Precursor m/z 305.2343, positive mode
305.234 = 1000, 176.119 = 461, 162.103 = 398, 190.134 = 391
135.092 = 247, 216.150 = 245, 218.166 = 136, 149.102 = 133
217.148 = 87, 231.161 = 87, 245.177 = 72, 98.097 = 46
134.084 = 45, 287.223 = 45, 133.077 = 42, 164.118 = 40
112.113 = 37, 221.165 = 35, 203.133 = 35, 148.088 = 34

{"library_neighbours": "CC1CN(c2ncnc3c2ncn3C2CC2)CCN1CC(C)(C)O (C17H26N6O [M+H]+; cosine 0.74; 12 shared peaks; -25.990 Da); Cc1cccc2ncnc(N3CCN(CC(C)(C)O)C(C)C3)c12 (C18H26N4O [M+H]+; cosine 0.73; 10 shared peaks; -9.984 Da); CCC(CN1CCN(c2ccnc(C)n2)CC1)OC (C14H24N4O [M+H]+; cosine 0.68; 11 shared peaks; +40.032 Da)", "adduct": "[M+H]+", "candidate_formulas": "C14H29FN4O2 (-1.4 ppm), C17H28N4O (+2.3 ppm), C17H36S2 (+3.9 ppm), C10H25FN10 (+7.4 ppm), C14H32N4OS (-8.7 ppm); 8 CHNOPSFCl formulas within 10 ppm", "formula": "C17H28N4O", "smiles": "Cc1cc(N2CCN(CC(C)(C)O)C(C)C2)nc(C2CC2)n1", "instrument": "Bruker timsTOF Pro 2", "collision_energy": "40 eV", "ccs": "180.9"}
